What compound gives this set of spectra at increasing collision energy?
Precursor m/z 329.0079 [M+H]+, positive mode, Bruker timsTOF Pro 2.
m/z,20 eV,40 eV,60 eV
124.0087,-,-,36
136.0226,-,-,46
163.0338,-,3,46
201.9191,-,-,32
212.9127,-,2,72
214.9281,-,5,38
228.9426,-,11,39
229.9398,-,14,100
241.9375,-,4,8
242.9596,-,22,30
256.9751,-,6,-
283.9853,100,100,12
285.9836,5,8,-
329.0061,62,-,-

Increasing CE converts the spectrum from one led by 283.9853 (C10H11BrN3S+) to one led by 229.9398 (C6H5BrN3S+).
1. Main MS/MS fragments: 283.9853 C10H11BrN3S+; 229.9398 C6H5BrN3S+; 214.9281 C6H4BrN2S+; 212.9127 C6H2BrN2S+
2. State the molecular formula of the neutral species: C11H13BrN4OS
3. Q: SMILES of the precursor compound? CC(C)C(Nc1ncnc2cc(Br)sc12)C(N)=O
4. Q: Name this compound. (2S)-2-({6-bromothieno[3,2-d]pyrimidin-4-yl}amino)-3-methylbutanamide
